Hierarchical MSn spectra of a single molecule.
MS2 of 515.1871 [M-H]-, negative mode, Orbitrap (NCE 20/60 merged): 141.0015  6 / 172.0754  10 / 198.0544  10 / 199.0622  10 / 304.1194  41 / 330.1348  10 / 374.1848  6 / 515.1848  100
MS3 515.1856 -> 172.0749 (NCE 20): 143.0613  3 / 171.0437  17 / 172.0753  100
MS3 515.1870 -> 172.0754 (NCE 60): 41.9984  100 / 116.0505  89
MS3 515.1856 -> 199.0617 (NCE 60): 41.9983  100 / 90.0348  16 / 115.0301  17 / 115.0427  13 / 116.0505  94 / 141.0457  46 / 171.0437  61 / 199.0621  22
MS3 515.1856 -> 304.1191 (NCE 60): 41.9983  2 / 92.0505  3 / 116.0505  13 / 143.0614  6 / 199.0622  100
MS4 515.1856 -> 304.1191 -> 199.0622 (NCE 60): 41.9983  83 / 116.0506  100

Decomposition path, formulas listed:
C27H27N6O3S- -(C10H13NO2S)-> C17H14N5O- -(C7H7N)-> C10H7N4O-
Q: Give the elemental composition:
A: C27H28N6O3S
Q: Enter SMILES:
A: CN1CCN(c2ccc(C(=O)Nc3cc(-c4cccc(NS(=O)(=O)c5ccccc5)c4)[nH]n3)cc2)CC1
Q: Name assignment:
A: bpr1j-097
